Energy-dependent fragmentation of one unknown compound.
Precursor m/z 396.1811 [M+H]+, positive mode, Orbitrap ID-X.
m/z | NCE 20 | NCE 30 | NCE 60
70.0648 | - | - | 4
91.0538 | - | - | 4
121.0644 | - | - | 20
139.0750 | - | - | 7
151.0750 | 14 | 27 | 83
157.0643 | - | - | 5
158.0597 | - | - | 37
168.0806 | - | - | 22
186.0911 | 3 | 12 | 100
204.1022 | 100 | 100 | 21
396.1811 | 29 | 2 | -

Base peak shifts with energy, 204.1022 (C12H14NO2+) first, then 186.0911 (C12H12NO+) at the top of the ramp.
Q: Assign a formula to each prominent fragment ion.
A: 204.1022 C12H14NO2+, 186.0911 C12H12NO+, 168.0806 C12H10N+, 158.0597 C10H8NO+, 151.0750 C9H11O2+, 121.0644 C8H9O+
Q: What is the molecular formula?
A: C23H25NO5
Q: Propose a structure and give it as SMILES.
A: COc1cc(OC)ccc1CCC(=O)N1CCCC2(C1)OC(=O)c1ccccc12
